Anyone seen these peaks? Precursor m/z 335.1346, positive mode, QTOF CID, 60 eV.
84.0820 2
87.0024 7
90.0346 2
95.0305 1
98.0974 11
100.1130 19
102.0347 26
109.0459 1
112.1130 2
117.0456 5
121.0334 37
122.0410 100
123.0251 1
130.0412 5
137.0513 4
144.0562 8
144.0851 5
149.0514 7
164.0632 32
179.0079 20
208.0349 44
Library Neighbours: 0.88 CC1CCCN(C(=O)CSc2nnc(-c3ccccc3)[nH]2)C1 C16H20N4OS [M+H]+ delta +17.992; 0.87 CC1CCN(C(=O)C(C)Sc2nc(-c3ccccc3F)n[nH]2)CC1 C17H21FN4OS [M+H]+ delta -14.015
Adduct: [M+H]+
Neutral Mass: 334.1264
Formula: C16H19FN4OS
Fragments: 208.0349 C9H7FN3S+; 179.0079 C8H4FN2S+; 164.0632 C8H7FN3+; 100.1130 C6H14N+; 98.0974 C6H12N+
Smiles: O=C(CSc1nnc(-c2ccccc2F)[nH]1)N1CCCCCC1
